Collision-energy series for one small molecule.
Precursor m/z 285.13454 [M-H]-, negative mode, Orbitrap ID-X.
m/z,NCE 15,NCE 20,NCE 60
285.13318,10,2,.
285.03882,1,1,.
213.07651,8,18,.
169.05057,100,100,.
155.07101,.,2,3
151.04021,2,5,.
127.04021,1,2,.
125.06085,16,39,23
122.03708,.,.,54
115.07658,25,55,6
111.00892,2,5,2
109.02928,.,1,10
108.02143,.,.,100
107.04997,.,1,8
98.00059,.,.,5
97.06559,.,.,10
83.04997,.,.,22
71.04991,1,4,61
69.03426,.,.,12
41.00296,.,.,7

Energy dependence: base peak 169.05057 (C8H9O4-) at low CE -> 108.02143 (C6H4O2-) at high CE.
Q: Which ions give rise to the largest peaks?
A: 213.07651 C10H13O5-; 169.05057 C8H9O4-; 125.06085 C7H9O2-; 122.03708 C7H6O2-; 115.07658 C6H11O2-; 108.02143 C6H4O2-; 83.04997 C5H7O-; 71.04991 C4H7O-
Q: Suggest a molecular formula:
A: C14H22O6
Q: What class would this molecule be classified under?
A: Fatty alcohols
Q: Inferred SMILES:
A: CCC(C)(C(=O)CC1C(=O)OC(C)(O)C1C)C(=O)OC
Q: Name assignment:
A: methyl 2-ethyl-4-[(3R,4R,5S)-5-hydroxy-4,5-dimethyl-2-oxooxolan-3-yl]-2-methyl-3-oxobutanoate
Q: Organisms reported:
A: Curvularia spicifera
